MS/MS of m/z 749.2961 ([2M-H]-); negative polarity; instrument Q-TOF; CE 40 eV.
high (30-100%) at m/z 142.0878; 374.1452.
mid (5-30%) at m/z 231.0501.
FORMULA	C15H20F3N5O3
FRAGMENTS	231.0501 C8H6F3N4O-, 142.0878 C7H12NO2-
RDBE	7
NAME	5-methyl-1-[(2-{[4-(trifluoromethyl)pyrimidin-2-yl]amino}ethyl)carbamoyl]piperidine-3-carboxylic acid
SMILES	O=C(NCCNc1nccc(C(F)(F)F)n1)N1CC(C)CC(C(=O)O)C1
